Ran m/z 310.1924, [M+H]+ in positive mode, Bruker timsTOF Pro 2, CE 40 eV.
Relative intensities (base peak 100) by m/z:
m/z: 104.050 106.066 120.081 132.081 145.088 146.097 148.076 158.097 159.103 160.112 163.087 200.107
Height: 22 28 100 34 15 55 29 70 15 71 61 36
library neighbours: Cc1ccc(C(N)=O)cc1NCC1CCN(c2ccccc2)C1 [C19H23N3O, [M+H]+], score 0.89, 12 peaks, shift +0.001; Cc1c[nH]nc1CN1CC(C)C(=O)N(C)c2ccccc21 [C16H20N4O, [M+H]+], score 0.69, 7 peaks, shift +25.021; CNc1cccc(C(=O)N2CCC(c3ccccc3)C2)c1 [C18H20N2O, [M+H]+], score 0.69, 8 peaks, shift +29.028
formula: C19H23N3O
precursor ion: C19H24N3O+
smiles: Cc1ccc(NCC2CCN(c3ccccc3)C2)cc1C(N)=O
